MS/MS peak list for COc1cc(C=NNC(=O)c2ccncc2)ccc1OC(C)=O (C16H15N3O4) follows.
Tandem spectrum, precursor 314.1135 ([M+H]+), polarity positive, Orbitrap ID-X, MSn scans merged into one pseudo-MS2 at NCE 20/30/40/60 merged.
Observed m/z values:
[52.0307,68], [53.0385,66], [65.0384,72], [78.0337,75] (C5H4N+), [79.0414,187] (C5H5N+), [80.0493,354] (C5H6N+), [105.0446,105] (C6H5N2+), [106.0286,58] (C6H4NO+), [108.0204,84], [121.0395,219] (C6H5N2O+), [123.0551,279] (C6H7N2O+), [141.0545,53], [150.0548,171] (C8H8NO2+), [151.0500,168], [272.1030,999] (C14H14N3O3+), [314.1136,689] (C16H16N3O4+)
